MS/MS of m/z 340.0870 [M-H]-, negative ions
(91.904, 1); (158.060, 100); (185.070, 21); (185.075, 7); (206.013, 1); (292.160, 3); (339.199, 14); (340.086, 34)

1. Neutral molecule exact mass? 341.0946
2. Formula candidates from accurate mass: C15H17ClFN3O3 (+0.1 ppm), C16H15N5O2S (-1.1 ppm), C11H21ClFN5S2 (+9.3 ppm); 76 CHNOPSFCl formulas within 10 ppm
3. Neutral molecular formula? C16H15N5O2S
4. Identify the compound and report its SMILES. CCc1nnc(NC(=O)c2nn(-c3cccc(C)c3)ccc2=O)s1
5. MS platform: Bruker timsTOF Pro 2
6. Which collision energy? stepped 20/40/60 eV
7. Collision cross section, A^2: 198.9
